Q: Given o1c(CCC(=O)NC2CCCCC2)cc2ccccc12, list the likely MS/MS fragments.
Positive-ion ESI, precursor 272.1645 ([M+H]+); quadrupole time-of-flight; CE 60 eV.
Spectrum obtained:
{131.049 -- 100 (C9H7O+) | 103.055 -- 14 (C8H7+) | 77.039 -- 13 (C6H5+) | 115.055 -- 4 (C9H7+) | 105.034 -- 3}
